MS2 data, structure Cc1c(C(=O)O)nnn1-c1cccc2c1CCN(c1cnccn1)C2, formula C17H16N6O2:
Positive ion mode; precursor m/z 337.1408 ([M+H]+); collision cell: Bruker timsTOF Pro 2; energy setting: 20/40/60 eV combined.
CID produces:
108.057:14 115.055:6 128.062:5 130.066:6 131.075:6 142.065:4 143.074:46 154.067:15 155.073:18 156.081:9 157.089:7 158.097:100 167.073:5 168.081:18 170.097:47 183.092:8 184.076:8 185.108:12 265.146:7 293.151:5
